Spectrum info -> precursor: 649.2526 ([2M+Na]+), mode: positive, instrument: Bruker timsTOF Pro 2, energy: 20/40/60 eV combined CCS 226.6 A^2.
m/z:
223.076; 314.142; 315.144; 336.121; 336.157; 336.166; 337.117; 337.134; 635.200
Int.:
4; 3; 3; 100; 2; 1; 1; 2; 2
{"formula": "C18H19NO4", "fragments": "336.121 C18H19NNaO4+, 223.076 C15H11O2+", "name": "4-[3-(naphthalen-2-yl)propanoyl]morpholine-3-carboxylic acid", "smiles": "O=C(O)C1COCCN1C(=O)CCc1ccc2ccccc2c1"}
